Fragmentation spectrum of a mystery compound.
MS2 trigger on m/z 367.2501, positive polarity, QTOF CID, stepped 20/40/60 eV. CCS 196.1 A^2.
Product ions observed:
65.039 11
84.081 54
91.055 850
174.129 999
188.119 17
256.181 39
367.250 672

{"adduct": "[M+H]+", "formula": "C22H30N4O", "smiles": "Cc1c(NC(=O)C2CCCCN2Cc2ccccc2)cnn1C1CCCC1"}
